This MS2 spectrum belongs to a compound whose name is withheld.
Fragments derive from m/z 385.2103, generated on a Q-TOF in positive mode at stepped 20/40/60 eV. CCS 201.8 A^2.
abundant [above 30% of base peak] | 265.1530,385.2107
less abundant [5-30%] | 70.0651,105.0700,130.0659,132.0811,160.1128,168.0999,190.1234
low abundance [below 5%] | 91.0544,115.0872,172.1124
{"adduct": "[M+H]+", "formula": "C20H27F3N2O2", "smiles": "CC1CN(CC(=O)NC2CCC(C(F)(F)F)CC2)CC(c2ccccc2)O1", "name": "2-(2-methyl-6-phenylmorpholin-4-yl)-N-[4-(trifluoromethyl)cyclohexyl]acetamide"}
